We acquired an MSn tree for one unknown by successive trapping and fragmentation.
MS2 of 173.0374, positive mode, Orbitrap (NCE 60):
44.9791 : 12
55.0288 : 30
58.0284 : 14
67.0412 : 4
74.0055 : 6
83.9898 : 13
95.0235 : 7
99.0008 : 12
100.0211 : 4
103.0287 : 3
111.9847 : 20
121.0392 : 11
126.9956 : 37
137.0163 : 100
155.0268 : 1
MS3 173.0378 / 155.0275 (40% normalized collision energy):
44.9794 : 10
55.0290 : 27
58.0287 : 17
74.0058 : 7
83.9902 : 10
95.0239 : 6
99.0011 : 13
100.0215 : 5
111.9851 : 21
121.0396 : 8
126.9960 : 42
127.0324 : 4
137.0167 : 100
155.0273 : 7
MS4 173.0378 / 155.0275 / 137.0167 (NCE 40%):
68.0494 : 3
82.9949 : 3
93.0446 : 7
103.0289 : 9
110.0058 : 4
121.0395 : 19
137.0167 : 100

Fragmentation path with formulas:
C6H9N2O2S+, minus H2O gives C6H7N2OS+, minus H2O gives C6H5N2S+
Adduct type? [M+H]+. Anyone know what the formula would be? C6H8N2O2S. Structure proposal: CCNc1scnc1C(=O)O.
